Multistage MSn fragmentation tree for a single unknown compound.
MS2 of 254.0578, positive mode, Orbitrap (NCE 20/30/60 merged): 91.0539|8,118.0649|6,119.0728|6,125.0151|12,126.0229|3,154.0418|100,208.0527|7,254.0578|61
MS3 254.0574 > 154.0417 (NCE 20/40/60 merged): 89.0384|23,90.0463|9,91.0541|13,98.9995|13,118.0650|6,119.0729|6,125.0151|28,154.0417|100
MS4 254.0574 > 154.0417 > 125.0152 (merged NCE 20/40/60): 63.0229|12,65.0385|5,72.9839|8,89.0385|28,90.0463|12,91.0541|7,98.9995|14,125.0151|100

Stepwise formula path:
C12H13ClNO3+ -(C4H4O3)-> C8H9ClN+ -(CH3N)-> C7H6Cl+
adduct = [M+H]+
formula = C12H12ClNO3
smiles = Cc1ccc(Cl)cc1N1CC(C(=O)O)CC1=O
